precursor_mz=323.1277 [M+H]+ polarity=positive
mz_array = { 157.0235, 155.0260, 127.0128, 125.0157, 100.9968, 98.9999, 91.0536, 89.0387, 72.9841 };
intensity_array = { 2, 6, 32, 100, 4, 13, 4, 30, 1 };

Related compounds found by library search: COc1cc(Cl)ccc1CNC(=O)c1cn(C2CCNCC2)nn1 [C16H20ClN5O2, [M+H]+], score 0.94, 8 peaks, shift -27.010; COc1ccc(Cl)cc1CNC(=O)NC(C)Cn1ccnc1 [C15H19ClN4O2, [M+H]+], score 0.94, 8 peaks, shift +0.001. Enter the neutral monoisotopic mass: 322.1197. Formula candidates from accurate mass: C15H19ClN4O2 (+2.4 ppm), C15H18F4O3 (+3.8 ppm), C8H21F3N6S2 (-5.3 ppm); 58 CHNOPSFCl formulas within 10 ppm. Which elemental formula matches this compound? C15H19ClN4O2. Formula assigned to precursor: C15H20ClN4O2+. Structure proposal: COc1cc(Cl)ccc1CN1CC(OC)C(c2c[nH]nn2)C1. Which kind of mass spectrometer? Bruker timsTOF Pro 2. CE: 60 eV. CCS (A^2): 173.0.
